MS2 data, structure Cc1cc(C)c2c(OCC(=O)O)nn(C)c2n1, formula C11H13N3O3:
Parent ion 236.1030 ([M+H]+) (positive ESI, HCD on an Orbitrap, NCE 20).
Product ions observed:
LOW ABUNDANCE at m/z 190.0858.
LESS ABUNDANT at m/z 177.0896; 178.0974.
ABUNDANT at m/z 236.1026.
